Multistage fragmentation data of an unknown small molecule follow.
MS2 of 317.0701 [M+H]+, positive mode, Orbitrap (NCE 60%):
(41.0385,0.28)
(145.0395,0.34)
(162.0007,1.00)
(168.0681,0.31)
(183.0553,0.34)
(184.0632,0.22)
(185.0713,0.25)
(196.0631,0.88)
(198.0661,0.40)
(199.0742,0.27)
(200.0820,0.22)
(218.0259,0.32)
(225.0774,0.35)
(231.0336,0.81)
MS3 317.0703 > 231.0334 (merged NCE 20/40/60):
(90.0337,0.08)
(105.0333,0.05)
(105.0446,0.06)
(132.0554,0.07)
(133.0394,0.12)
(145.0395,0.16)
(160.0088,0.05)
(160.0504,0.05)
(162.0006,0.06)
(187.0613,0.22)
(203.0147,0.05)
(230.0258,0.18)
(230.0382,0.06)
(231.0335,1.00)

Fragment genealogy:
C14H13N4O3S+ -(C4H6O2)-> C10H7N4OS+
Question: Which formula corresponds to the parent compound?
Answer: C14H12N4O3S
Question: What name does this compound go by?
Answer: [(4-allyl-5-oxo-4,5-dihydro[1,2,4]triazolo[4,3-a]quinazolin-1-yl)thio]acetic acid
Question: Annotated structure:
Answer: C=CCn1c(=O)c2ccccc2n2c(SCC(=O)O)nnc12
